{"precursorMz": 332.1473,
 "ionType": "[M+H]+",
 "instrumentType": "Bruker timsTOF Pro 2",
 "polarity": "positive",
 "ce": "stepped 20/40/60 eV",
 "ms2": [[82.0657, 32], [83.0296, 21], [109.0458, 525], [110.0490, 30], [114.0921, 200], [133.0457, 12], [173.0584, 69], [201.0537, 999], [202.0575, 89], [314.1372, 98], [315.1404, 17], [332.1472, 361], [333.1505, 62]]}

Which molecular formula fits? C16H20F3NO3
Structure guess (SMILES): COC1CC(CO)N(C(=O)c2ccc(CCC(F)(F)F)cc2)C1
